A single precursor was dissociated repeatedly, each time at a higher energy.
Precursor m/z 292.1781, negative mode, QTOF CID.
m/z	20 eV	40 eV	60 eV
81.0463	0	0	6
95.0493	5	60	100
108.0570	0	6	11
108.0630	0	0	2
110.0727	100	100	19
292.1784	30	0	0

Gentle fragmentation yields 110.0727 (C5H8N3-) as the main ion, while stronger fragmentation makes 95.0493 (C6H7O-) the main ion.
ADDUCT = [M-H]-
FRAGMENTS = 110.0727 C5H8N3-, 108.0570 C5H6N3-, 95.0493 C6H7O-
FORMULA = C14H23N5O2
SMILES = n1(C)nc(C)cc1NC(=O)NCCN1CCCCCC1=O
